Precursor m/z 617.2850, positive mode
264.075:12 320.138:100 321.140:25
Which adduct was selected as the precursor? [2M+Na]+
MolecularFormula: C17H19N3O2
Which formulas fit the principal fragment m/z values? 320.138 C17H19N3NaO2+, 264.075 C13H11N3NaO2+
Please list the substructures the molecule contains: amide, benzene ring, alkyne
Elucidated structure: C#Cc1cccc(NC(=O)CCc2nc(C(C)(C)C)no2)c1
Instrument: Bruker timsTOF Pro 2
CE: 40 eV
Collision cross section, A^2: 234.8
